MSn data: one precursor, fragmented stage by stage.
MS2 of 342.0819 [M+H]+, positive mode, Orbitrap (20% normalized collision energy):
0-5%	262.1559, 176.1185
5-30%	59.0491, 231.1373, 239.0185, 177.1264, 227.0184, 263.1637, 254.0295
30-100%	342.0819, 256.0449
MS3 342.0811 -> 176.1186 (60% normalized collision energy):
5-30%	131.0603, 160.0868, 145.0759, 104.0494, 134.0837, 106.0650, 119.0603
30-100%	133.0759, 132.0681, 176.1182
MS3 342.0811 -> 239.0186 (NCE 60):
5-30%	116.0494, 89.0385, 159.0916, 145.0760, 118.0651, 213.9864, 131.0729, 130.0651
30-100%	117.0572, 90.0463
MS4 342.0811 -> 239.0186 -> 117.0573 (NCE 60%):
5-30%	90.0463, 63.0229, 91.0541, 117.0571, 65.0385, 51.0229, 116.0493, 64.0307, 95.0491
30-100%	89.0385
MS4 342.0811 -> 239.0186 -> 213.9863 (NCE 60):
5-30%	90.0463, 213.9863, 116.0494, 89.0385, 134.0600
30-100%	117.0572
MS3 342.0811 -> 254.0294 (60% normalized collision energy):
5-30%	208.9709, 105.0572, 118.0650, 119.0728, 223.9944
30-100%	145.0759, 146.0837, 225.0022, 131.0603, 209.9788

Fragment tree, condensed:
C14H21BrN3O2+ -(C4H7BrO2)-> C10H14N3+
C14H21BrN3O2+ -(C4H9NO2)-> C10H12BrN2+ -(C2H5BrN)-> C8H7N+
C14H21BrN3O2+ -(C4H8O2)-> C10H13BrN3+
- Molecular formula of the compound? C14H20BrN3O2
- 2D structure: COC(C)C(=O)N1CCc2c(Br)cnc(N(C)C)c2C1
